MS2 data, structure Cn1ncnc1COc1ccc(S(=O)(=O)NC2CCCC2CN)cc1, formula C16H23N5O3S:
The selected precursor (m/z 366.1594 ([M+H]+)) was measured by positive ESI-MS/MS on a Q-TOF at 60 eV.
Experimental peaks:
77.0400 28 C6H5+
79.0555 93 C6H7+
81.0712 180 C6H9+
96.0568 999 C4H6N3+
98.0975 32 C6H12N+
160.0874 28 C9H10N3+
170.0716 28 C10H8N3+
Collision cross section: 187.7
